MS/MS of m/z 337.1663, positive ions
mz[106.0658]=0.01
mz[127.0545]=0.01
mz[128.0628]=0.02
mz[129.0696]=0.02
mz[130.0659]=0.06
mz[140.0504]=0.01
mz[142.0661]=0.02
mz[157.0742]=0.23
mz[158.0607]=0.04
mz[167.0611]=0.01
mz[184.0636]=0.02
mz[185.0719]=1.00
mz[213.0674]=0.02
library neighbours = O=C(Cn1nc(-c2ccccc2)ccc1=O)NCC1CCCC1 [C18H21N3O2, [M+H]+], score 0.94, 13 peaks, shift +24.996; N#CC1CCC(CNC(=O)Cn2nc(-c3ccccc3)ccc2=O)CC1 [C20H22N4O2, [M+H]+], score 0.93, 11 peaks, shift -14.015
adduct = [M+H]+
neutral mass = 336.1586
candidate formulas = C13H25ClF4N2O (-0.4 ppm), C10H22FN8O2P (+0.9 ppm), C19H20N4O2 (+1.2 ppm), C12H25FN6S2 (+7.2 ppm); 45 CHNOPSFCl formulas within 10 ppm
formula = C19H20N4O2
smiles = N#CC1(CNC(=O)Cn2nc(-c3ccccc3)ccc2=O)CCCC1
instrument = Bruker timsTOF Pro 2
collision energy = 40 eV
ccs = 179.3
